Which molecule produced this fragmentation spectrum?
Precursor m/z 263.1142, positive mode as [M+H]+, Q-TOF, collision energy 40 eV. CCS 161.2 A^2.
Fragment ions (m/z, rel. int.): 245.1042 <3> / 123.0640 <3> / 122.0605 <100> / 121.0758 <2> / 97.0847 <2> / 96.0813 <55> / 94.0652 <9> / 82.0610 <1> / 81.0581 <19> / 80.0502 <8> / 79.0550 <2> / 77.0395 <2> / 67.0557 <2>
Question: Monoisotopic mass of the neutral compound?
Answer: 262.1066
Question: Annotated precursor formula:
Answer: C12H15N4O3+
Question: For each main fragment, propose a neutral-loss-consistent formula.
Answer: 245.1042 C12H13N4O2+; 122.0605 C7H8NO+; 96.0813 C6H10N+; 94.0652 C6H8N+; 81.0581 C5H7N+; 80.0502 C5H6N+
Question: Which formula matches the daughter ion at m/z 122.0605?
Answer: C7H8NO+
Question: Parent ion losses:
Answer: H2O (water) to 245.1042
Question: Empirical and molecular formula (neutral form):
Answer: C12H14N4O3
Question: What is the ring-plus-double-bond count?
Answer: 8
Question: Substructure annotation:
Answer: carboxylic acid; amide; pyrazole
Question: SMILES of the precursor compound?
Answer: c1cc(C(=O)Nc2ccn(CC(=O)O)n2)n(C)c1C
